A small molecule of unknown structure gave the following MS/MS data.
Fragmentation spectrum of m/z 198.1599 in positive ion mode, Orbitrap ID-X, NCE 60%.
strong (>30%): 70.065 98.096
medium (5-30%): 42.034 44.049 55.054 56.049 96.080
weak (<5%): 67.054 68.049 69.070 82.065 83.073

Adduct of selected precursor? [M+H]+
Neutral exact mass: 197.1528
Parent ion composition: C10H20N3O+
Main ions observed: 98.096 C6H12N+; 96.080 C6H10N+; 70.065 C4H8N+; 68.049 C4H6N+; 56.049 C3H6N+; 55.054 C4H7+; 44.049 C2H6N+; 42.034 C2H4N+
What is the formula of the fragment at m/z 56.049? C3H6N+
For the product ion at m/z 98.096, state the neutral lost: C4H8N2O
Chemical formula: C10H19N3O
Sum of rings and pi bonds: 3
Annotated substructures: lactam, secondary amine, tertiary amine, piperidine, piperazine
Structure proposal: CN1CCCC(N2CCNCC2=O)C1
Assigned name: 1-(1-methylpiperidin-3-yl)piperazin-2-one
